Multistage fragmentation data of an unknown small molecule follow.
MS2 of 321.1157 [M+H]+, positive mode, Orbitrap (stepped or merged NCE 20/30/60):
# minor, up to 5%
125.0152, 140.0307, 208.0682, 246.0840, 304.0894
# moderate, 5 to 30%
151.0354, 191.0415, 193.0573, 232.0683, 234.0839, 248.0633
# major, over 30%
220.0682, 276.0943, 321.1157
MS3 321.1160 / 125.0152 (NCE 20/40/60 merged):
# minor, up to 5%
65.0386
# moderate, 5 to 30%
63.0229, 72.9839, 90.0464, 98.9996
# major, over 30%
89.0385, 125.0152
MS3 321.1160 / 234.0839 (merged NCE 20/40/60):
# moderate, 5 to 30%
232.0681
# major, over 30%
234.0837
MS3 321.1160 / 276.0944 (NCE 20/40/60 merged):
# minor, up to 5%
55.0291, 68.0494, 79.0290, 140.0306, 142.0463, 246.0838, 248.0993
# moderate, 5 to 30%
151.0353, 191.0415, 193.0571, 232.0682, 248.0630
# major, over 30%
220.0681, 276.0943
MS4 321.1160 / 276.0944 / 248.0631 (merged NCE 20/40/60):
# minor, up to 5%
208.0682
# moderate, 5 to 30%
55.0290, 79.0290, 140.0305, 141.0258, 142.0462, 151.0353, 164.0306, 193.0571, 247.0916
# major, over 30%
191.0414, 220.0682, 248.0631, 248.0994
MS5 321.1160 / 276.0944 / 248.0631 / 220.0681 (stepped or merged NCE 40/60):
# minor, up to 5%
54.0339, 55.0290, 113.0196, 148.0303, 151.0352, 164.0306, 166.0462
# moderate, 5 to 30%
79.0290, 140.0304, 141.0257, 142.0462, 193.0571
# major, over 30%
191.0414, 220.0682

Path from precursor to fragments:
C15H15F2N4O2+, minus C3H5NO2 gives C12H10F2N3+
C15H15F2N4O2+, minus CH3NO gives C14H12F2N3O+, minus C2H4 gives C12H8F2N3O+, minus CO gives C11H8F2N3+
FORMULA: C15H14F2N4O2
SMILES: NC(=O)C1CN(c2ccc(-c3c(F)cccc3F)nn2)CCO1
